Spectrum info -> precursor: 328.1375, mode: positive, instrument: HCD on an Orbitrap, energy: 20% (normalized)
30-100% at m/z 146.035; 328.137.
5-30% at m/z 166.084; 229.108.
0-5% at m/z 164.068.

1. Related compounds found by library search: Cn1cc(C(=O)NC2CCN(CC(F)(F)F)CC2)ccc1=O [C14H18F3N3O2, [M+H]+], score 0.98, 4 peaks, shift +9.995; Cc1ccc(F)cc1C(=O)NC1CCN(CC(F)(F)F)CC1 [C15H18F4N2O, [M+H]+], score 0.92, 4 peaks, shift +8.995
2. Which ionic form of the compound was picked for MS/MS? [M+H]+
3. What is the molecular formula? C14H16F3N5O
4. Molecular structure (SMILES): O=C(NC1CCN(CC(F)(F)F)CC1)c1cnn2ccncc12
5. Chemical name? N-[1-(2,2,2-trifluoroethyl)piperidin-4-yl]pyrazolo[1,5-a]pyrazine-3-carboxamide
